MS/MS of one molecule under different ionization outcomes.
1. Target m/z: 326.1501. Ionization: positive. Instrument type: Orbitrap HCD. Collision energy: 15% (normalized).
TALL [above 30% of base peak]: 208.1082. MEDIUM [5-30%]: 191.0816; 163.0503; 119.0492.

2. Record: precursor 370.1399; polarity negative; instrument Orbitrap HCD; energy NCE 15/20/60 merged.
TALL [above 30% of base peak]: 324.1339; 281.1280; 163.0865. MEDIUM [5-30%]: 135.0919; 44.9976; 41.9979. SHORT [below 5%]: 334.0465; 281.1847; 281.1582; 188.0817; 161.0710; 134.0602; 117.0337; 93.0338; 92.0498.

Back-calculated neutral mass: 325.1428 from 326.1501 as [M+H]+, 325.1417 from 370.1399 as [M+HCOO]-.
formula: C18H19N3O3
fragments: from the [M+H]+ precursor, 208.1082 C10H14N3O2+, 191.0816 C10H11N2O2+, 163.0503 C8H7N2O2+, 119.0492 C8H7O+
smiles: CN(C)C(=O)c1cccc(NC(=O)NC2COc3ccccc32)c1
